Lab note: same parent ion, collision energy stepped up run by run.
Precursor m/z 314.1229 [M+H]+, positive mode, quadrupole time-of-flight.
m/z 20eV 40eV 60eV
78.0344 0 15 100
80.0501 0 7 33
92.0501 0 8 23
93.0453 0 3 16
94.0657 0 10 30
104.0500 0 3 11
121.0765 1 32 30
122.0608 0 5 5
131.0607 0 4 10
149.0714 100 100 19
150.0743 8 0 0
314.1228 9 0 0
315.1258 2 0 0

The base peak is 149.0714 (C8H9N2O+) when the collision energy is low and 78.0344 (C5H4N+) when it is high.
1. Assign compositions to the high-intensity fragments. 149.0714 C8H9N2O+, 131.0607 C8H7N2+, 121.0765 C7H9N2+, 104.0500 C7H6N+, 93.0453 C5H5N2+, 78.0344 C5H4N+
2. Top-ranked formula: C13H14F3N5O
3. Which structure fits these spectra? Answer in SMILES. CN(C)c1ncccc1C(=O)Nc1cnn(CC(F)(F)F)c1
